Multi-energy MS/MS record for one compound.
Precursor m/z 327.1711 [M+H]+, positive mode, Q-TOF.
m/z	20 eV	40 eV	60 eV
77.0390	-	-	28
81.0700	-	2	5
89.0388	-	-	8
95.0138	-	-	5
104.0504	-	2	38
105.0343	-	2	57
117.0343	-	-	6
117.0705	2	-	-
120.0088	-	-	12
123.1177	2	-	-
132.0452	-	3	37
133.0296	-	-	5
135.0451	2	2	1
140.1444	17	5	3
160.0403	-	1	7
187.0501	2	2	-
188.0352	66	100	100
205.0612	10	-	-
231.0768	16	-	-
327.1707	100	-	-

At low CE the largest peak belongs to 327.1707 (C19H23N2O3+); by high CE, 188.0352 (C10H6NO3+) is largest.
formula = C19H22N2O3
smiles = CC1CC2CCCCC2N1C(=O)c1ccc(-c2ccco2)[nH]c1=O
